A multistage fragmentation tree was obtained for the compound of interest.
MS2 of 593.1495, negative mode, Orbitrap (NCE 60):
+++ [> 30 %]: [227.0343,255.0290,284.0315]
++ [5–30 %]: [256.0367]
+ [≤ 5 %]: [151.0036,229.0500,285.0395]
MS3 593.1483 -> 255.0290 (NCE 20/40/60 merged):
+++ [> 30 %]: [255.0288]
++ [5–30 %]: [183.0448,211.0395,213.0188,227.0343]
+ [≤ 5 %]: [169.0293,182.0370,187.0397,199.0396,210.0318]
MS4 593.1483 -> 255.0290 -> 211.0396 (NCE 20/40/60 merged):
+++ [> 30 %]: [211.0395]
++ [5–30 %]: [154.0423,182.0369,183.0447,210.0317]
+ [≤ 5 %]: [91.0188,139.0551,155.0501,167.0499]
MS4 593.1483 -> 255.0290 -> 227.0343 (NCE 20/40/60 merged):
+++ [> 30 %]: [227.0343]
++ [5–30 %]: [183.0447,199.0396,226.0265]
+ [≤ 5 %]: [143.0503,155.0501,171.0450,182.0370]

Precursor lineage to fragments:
C27H29O15- -(C13H22O10)-> C14H7O5- -(CO2)-> C13H7O3-
C27H29O15- -(C13H22O10)-> C14H7O5- -(CO)-> C13H7O4-
1. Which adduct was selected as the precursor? [M-H]-
2. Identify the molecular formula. C27H30O15
3. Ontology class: Flavonoids / Flavonoid glycosides
4. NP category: Shikimates and Phenylpropanoids; Flavonoids; Flavonols
5. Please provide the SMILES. CC1OC(OC2C(Oc3c(-c4ccc(O)cc4)oc4cc(O)cc(O)c4c3=O)OC(CO)C(O)C2O)C(O)C(O)C1O
6. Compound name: kaempferol 3-neohesperidoside
